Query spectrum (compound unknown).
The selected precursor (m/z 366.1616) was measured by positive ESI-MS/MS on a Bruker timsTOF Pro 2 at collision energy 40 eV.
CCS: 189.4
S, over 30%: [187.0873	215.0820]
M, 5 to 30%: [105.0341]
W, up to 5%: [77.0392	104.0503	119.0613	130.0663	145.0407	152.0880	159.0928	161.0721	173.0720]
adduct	[M+H]+
formula	C21H20FN3O2
groups	amide; benzene ring; aryl fluoride
smiles	O=C(CCCc1nnc(-c2ccccc2)o1)N1CCCc2cccc(F)c21
